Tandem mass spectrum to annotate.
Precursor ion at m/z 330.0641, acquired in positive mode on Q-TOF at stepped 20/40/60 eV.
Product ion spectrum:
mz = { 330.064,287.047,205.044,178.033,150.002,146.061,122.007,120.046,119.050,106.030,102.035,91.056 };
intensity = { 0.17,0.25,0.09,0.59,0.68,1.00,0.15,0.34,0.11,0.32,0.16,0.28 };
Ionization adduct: [M+H]+. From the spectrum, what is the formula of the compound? C12H10F3N5OS. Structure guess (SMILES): N#Cc1ccccc1OCCSc1nnnn1CC(F)(F)F.
